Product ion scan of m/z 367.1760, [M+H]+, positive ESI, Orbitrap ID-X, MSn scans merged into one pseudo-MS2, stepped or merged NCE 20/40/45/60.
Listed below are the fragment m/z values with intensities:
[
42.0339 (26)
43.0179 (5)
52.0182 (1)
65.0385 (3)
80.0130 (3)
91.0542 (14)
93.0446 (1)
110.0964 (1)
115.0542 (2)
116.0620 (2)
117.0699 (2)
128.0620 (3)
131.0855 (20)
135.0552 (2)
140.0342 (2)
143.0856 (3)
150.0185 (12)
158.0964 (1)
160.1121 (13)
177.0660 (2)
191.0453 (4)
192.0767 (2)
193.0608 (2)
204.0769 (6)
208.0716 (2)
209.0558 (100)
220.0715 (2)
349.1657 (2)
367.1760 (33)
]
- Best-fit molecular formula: C20H22N4O3
- Determine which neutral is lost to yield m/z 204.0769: C10H13NO
- Identify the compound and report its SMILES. c1(=O)c2c(C(=O)N3CC(CN)C(c4ccccc4)C3)c(C)oc2ncn1C
